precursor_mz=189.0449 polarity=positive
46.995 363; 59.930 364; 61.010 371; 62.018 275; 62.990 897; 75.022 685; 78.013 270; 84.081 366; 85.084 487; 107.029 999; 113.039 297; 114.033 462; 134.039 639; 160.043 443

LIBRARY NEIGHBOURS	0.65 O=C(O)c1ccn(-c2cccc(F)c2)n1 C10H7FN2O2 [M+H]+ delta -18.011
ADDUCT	[M+H-H2O]+
FORMULA	C10H7FN2O2
SMILES	O=C(O)c1ccn(-c2ccccc2F)n1
INSTRUMENT	Orbitrap ID-X
COLLISION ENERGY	60% (normalized)
